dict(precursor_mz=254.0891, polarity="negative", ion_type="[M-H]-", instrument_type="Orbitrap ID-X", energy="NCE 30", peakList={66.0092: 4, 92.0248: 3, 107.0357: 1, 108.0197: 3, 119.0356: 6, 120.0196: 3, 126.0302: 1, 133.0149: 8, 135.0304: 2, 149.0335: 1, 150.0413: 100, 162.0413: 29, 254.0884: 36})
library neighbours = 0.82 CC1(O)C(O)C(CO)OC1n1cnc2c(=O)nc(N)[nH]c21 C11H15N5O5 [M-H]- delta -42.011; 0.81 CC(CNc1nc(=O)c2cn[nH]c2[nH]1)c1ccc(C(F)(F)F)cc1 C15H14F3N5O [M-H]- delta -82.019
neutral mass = 255.0968
candidate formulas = C9H21NO3S2 (+0.4 ppm), C9H13N5O4 (-1.5 ppm), C11H20Cl2FN (+2.7 ppm), C9H19ClFN3S (-3.3 ppm), C10H14FN5S (+3.8 ppm); 7 CHNOPSFCl formulas within 5 ppm
formula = C9H13N5O4
np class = Alkaloids > Pseudoalkaloids > pteridine alkaloids
smiles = Nc1nc(=O)c2ncn(COC(CO)CO)c2[nH]1
name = Ganciclovir
